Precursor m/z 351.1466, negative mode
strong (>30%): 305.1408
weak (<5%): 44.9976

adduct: [M+HCOO]-
candidate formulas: C10H20ClFN8 (+0.2 ppm), C12H23ClF4N2 (-0.6 ppm), C18H18N4O (+1.1 ppm), C10H19F5N4O (+1.6 ppm); 14 CHNOPSFCl formulas within 5 ppm
formula: C18H18N4O
neutral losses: CH2O2 (formic acid from the adduct) to 305.1408
smiles: O=C(Cc1c[nH]c2ccccc12)NC1CN(c2ccccn2)C1
instrument: Orbitrap ID-X
collision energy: 20% (normalized)
